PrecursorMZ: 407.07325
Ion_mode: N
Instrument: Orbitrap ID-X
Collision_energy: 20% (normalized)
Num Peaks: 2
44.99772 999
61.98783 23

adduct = [M+HCOO]-
neutral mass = 362.0746
formula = C17H13ClF2N4O
smiles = O=C(c1ccc2nnc(C(F)F)n2c1)N1CCC1c1ccc(Cl)cc1
